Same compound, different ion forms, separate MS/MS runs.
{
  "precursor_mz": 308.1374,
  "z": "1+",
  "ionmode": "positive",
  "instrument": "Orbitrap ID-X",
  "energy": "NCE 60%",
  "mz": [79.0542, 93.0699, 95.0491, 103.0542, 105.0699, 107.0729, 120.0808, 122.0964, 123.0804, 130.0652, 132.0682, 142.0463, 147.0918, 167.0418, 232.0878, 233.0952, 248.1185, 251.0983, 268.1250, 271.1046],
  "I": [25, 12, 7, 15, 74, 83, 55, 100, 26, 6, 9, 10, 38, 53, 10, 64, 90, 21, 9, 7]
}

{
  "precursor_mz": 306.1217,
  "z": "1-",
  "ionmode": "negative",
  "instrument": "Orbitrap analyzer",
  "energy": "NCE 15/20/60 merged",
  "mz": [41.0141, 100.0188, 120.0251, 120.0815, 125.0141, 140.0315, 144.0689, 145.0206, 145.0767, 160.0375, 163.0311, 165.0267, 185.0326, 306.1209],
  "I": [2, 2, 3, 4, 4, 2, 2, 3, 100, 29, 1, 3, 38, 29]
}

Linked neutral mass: 307.1301 from 308.1374 as [M+H]+, 307.1290 from 306.1217 as [M-H]-
Q: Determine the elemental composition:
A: C16H16F3N3
Q: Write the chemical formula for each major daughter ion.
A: from the [M-H]- precursor, 185.0326 C8H4F3N2-; 165.0267 C8H3F2N2-; 145.0767 C9H9N2-; 145.0206 C8H2FN2-; 120.0815 C8H10N-
Q: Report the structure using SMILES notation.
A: Cc1cc(C)cc(NC(N)=Nc2ccccc2C(F)(F)F)c1
Q: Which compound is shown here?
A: 1A-116
